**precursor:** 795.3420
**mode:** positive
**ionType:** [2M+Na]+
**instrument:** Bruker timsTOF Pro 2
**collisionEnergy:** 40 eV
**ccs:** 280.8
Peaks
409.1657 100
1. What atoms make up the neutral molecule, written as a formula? C20H23FN4O3
